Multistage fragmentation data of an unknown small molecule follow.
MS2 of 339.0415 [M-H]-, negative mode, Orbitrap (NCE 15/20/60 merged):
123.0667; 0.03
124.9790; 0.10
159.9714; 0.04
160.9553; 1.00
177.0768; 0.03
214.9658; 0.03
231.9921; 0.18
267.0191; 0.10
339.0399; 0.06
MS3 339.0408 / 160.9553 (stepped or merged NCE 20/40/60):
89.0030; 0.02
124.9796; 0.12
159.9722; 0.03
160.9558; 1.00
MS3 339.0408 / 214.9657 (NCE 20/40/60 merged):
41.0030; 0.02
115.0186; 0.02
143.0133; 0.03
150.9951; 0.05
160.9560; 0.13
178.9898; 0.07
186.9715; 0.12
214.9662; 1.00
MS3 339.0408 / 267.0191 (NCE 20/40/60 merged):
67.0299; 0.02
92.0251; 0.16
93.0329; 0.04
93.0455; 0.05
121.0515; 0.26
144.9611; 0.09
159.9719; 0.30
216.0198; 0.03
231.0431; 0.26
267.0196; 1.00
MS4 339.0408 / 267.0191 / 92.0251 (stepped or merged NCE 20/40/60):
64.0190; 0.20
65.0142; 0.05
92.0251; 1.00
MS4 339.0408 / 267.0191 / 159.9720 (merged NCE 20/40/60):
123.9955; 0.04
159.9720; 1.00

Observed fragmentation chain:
C14H13Cl2N4O2-, minus C3H4O2 gives C11H9Cl2N4-, minus C7H7Cl2N gives C4H2N3-
{"formula": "C14H14Cl2N4O2", "smiles": "CC(Oc1cc(Cl)ccc1Cl)C(=O)NN=Cc1ccnn1C"}
